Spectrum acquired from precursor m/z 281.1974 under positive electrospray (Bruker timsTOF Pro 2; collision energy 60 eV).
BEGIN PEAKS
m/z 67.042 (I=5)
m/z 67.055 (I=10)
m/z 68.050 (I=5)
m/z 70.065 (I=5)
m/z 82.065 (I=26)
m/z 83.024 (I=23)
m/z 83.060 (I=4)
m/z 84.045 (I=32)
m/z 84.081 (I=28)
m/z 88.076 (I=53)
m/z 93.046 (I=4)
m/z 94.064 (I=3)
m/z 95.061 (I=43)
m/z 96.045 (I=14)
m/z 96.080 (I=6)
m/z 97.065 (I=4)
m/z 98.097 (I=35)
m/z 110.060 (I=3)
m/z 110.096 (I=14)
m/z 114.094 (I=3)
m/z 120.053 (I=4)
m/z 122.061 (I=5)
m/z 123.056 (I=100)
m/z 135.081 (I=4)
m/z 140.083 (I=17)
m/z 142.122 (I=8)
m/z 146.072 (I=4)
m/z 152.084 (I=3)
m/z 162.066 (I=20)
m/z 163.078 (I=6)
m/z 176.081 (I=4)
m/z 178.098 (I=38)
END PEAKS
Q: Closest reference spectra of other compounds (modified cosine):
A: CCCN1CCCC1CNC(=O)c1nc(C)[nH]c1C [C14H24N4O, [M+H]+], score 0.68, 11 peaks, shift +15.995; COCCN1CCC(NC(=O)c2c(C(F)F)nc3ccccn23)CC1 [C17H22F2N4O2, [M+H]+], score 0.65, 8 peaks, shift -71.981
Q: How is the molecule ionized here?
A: [M+H]+
Q: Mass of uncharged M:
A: 280.1899
Q: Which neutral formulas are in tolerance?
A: C14H24N4O2 (+0.7 ppm), C11H25FN4O3 (-3.4 ppm), C13H28O6 (+5.5 ppm); 7 CHNOPSFCl formulas within 10 ppm
Q: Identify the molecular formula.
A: C14H24N4O2
Q: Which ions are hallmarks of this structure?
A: 84.081 = tetrahydropyridinium (piperidine type)
Q: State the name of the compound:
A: 4-methoxy-N-[1-(2-methoxyethyl)piperidin-4-yl]-6-methylpyrimidin-2-amine
Q: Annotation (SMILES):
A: COCCN1CCC(Nc2nc(C)cc(OC)n2)CC1
